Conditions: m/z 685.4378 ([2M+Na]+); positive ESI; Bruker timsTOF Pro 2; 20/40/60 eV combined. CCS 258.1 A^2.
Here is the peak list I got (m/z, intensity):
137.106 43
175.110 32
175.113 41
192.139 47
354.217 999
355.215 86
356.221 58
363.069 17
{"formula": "C19H29N3O2", "name": "3-{[1-(2-methoxyphenyl)cyclobutyl]methyl}-1-[(piperidin-4-yl)methyl]urea", "smiles": "COc1ccccc1C1(CNC(=O)NCC2CCNCC2)CCC1"}
